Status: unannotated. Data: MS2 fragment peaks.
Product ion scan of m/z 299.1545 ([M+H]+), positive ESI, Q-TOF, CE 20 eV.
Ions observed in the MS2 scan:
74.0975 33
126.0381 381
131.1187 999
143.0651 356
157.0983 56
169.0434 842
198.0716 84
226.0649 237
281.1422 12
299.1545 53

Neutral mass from [M+H]+: 299.1545 - 1.0073 = 298.1472 Da.
Elemental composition C13H22N4O2S (+2.9 ppm, RDBE 5), picked from 27 formulas within 10 ppm.
Observed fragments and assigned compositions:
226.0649 C9H12N3O2S+, loss of C4H11N
169.0434 C7H9N2OS+, loss of C6H14N2O
143.0651 C6H11N2S+, loss of C7H12N2O2
131.1187 C6H15N2O+, loss of C7H8N2OS
126.0381 C6H8NS+, loss of C7H15N3O2
Solution: 2-({[(2-ethyl-1,3-thiazol-4-yl)methyl]carbamoyl}amino)-N-(2-methylpropyl)acetamide (C13H22N4O2S), SMILES CCc1nc(CNC(=O)NCC(=O)NCC(C)C)cs1.
